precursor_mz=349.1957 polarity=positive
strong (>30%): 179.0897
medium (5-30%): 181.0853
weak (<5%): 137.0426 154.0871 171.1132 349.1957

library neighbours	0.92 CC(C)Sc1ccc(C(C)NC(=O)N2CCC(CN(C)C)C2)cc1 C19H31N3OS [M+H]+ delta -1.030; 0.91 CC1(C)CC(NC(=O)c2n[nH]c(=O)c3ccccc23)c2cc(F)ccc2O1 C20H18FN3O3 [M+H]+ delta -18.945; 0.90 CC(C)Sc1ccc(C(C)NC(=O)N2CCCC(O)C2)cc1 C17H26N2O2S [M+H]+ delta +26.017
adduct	[M+H]+
formula	C19H28N2O2S
precursor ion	C19H29N2O2S+
groups	amide, thioether, benzene ring, piperidine
smiles	CC(=O)N1CCC(C(=O)NC(C)c2ccc(SC(C)C)cc2)CC1
instrument	Bruker timsTOF Pro 2
collision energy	20 eV
ccs	179.0
